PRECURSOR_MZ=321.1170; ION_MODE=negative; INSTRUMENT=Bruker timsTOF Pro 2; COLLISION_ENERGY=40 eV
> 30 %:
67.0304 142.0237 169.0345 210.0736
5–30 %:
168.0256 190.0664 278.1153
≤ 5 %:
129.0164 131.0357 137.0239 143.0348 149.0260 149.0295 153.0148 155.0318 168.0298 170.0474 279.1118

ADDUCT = [M-H]-
FORMULA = C15H16F2N4O2
GROUPS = urea; benzene ring; imidazole; aryl fluoride
SMILES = O=C(NCCCn1ccnc1)NC1COc2cc(F)cc(F)c21
